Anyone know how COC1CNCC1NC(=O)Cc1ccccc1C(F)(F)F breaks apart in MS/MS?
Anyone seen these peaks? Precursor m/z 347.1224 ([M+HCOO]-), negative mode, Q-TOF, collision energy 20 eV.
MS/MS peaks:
301.118 0.71 "C14H16F3N2O2-"; 261.105 0.05 "C14H14FN2O2-"; 219.090 0.07; 159.043 1.00 "C8H6F3-"
CCS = 174.2
